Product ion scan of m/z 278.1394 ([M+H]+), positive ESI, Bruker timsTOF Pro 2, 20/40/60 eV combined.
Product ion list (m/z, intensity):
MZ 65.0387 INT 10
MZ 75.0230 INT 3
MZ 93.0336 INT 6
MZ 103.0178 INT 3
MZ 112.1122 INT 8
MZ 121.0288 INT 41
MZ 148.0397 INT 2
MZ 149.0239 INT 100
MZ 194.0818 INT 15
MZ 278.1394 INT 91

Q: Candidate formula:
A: C15H19NO4
Q: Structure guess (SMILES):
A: CCN(CC1CCCO1)C(=O)c1cccc(C(=O)O)c1
